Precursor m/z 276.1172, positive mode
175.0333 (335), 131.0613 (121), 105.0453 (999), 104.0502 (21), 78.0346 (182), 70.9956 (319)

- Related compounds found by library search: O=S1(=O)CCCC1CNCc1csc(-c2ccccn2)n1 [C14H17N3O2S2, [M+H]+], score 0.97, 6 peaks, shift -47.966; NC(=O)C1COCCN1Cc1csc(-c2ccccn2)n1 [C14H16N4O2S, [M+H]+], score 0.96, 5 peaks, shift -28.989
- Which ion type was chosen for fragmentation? [M+H]+
- Determine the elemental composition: C14H17N3OS
- Assigned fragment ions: 175.0333 C9H7N2S+, 78.0346 C5H4N+
- How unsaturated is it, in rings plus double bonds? 8
- SMILES: CC(C)CNC(=O)Cc1csc(-c2ccccn2)n1
- Structure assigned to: N-(2-methylpropyl)-2-[2-(pyridin-2-yl)-1,3-thiazol-4-yl]acetamide
- Instrument: Bruker timsTOF Pro 2
- Collision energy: 60 eV
- Collision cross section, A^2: 165.8
